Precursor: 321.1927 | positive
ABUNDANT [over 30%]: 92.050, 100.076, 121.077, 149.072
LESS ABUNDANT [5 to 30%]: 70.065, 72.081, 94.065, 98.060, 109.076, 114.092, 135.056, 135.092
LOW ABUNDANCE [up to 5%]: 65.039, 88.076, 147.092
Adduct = [M+H]+
Candidate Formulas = C9H24N10OS (-0.3 ppm), C16H24N4O3 (+1.8 ppm), C11H25ClN8O (+4.5 ppm); 18 CHNOPSFCl formulas within 10 ppm
Formula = C16H24N4O3
Precursor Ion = C16H25N4O3+
Diagnostic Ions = 100.076 = methylene-morpholinium
Smiles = Cc1cccc(NC(=O)CN(C)C(C)C(=O)N2CCOCC2)n1
Instrument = Bruker timsTOF Pro 2
Collision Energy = 60 eV
Ccs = 177.0
